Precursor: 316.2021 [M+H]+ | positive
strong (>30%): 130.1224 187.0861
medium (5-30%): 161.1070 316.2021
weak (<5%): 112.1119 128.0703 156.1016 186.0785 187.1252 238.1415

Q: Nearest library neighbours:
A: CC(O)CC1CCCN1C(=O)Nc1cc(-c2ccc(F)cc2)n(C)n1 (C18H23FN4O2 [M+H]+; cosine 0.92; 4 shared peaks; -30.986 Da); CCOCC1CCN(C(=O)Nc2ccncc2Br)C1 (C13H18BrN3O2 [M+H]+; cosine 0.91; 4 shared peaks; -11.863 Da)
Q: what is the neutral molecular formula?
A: C18H25N3O2
Q: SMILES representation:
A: CCn1cc(NC(=O)N2CCCCC2CCO)c2ccccc21
Q: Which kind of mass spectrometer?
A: Orbitrap ID-X
Q: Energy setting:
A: NCE 20%
